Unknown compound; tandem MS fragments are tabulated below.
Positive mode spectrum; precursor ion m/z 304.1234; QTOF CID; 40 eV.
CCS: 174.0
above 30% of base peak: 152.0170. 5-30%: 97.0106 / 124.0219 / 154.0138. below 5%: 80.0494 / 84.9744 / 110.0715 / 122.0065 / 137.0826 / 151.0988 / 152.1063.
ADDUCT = [M+H]+
FORMULA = C14H17N5OS
SMILES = c1sc(C2CC2)nc1C(=O)N1CCn2c(CC)nnc2C1
